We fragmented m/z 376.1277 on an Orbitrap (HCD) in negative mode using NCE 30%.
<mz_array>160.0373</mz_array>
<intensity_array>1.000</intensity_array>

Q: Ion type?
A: [M-H]-
Q: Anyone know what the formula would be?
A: C19H18F3N3O2
Q: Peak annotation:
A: 160.0373 C7H5F3N-
Q: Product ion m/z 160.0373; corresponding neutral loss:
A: C12H12N2O2
Q: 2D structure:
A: O=C(NCC1CC(=O)N(c2ccccc2)C1)Nc1ccccc1C(F)(F)F
